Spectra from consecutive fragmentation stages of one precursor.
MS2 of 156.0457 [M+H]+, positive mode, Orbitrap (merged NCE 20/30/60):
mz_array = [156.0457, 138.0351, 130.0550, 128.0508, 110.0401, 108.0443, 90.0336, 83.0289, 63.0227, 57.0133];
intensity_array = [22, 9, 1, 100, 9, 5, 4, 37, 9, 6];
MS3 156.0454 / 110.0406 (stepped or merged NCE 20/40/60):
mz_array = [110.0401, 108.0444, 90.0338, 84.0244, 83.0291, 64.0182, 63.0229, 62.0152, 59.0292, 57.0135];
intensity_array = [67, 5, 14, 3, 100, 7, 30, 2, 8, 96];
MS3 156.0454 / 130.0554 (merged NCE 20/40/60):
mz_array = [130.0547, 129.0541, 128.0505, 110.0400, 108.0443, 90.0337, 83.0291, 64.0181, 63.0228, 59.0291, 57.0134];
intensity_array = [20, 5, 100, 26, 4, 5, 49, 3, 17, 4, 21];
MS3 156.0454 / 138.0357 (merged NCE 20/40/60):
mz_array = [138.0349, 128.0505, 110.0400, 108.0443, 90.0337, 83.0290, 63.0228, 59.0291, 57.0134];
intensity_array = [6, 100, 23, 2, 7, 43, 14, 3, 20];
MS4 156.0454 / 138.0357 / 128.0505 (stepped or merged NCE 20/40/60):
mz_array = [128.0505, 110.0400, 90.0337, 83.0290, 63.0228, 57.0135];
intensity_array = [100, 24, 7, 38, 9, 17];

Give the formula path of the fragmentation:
C7H7FNO2+, minus CH2O2 gives C6H5FN+
C7H7FNO2+, minus H2O gives C7H5FNO+
{"formula": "C7H6FNO2", "smiles": "O=C(O)Cc1ccc(F)cn1", "name": "2-(5-FLUOROPYRIDIN-2-YL)ACETIC ACID"}
